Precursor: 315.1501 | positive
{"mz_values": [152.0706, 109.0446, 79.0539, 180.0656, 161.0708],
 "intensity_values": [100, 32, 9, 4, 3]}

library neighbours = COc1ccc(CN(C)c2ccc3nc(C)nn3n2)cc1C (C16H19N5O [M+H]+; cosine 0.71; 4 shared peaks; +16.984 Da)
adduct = [M+H]+
neutral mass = 314.1431
candidate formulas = C18H19FN2O2 (-0.7 ppm), C9H21F2N6O2P (-1.1 ppm), C15H23ClF4 (+1.2 ppm), C15H20F2N2O3 (-4.4 ppm), C13H22N4O3S (+5.0 ppm); 22 CHNOPSFCl formulas within 5 ppm
formula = C18H19FN2O2
fragments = 161.0708 C9H9N2O+; 109.0446 C7H6F+; 79.0539 C6H7+
smiles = c1nc(C(=O)NC(C)Cc2ccccc2F)cc2c1OCCC2
instrument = Orbitrap ID-X
collision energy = 60% (normalized)
